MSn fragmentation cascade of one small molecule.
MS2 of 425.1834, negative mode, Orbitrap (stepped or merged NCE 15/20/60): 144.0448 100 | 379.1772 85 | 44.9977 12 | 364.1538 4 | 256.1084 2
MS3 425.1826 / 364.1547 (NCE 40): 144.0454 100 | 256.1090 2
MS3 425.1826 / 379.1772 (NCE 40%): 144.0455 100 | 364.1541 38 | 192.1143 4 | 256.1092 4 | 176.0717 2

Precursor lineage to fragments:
C22H25N4O5-, minus CH2O2 gives C21H23N4O3-
ADDUCT	[M+HCOO]-
FORMULA	C21H24N4O3
SMILES	COc1ccc2[nH]cc(CC(=O)N3CCN(C(=O)c4cccn4C)CC3)c2c1
